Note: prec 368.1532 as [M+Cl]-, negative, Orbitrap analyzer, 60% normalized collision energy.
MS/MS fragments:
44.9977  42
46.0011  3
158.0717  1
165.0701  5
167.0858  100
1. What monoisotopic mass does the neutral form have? 333.1841
2. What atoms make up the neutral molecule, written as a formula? C21H23N3O
3. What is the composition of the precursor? C21H23ClN3O-
4. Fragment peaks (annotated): 167.0858 C13H11-
5. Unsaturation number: 12
6. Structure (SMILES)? Cc1cc(NC(=O)C(c2ccccc2)c2ccccc2)n(C(C)C)n1
